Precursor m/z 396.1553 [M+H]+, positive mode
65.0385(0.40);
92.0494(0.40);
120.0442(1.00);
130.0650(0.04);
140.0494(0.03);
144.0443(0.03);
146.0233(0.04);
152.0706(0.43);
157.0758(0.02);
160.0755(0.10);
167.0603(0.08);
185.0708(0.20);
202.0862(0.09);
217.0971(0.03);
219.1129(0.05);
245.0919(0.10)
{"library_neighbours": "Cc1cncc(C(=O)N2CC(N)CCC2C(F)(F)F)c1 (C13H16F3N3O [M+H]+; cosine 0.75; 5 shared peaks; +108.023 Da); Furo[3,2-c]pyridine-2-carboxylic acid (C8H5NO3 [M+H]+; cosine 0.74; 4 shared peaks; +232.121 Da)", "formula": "C21H21N3O5", "diagnostic_ions": "130.0650 = indolylmethyl (quinolinium)", "smiles": "c1cccc(NC(=O)NC(Cc2c[nH]c3ccccc23)C(=O)OC)c1C(=O)OC", "instrument": "Orbitrap ID-X, MSn scans merged into one pseudo-MS2", "collision_energy": "NCE 15/20/40/60 merged"}
